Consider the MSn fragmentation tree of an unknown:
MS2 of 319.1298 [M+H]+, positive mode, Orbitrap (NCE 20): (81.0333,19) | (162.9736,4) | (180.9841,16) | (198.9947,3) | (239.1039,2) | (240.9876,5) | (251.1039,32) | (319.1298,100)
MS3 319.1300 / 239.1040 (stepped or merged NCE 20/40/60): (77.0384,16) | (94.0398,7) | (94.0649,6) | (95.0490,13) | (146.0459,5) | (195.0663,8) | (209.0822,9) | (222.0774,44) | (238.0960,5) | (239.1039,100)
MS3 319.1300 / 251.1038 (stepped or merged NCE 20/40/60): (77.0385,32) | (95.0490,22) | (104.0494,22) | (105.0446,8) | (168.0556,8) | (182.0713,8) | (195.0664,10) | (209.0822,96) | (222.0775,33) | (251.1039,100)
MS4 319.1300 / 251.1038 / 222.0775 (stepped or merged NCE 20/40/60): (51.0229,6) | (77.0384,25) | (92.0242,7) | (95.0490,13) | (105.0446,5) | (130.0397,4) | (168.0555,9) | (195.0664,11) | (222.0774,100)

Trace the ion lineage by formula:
C17H15N6O+, minus C5H4O gives C12H11N6+
C17H15N6O+, minus C4H4O gives C13H11N6+, minus CH3N gives C12H8N5+
{"formula": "C17H14N6O", "smiles": "c1ccc(Nc2nc(NCc3ccco3)nc3nccnc23)cc1"}
